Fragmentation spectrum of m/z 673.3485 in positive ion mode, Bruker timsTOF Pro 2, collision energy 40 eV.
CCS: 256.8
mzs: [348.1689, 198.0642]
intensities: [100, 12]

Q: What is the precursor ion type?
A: [2M+Na]+
Q: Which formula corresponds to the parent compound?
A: C19H23N3O2
Q: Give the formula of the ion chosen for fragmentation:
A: C38H46N6NaO4+
Q: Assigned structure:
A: CC(C)=CC1C(C(=O)NCc2nc(-c3ccccc3)no2)C1(C)C
Q: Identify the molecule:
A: 2,2-dimethyl-3-(2-methylprop-1-en-1-yl)-N-[(3-phenyl-1,2,4-oxadiazol-5-yl)methyl]cyclopropane-1-carboxamide
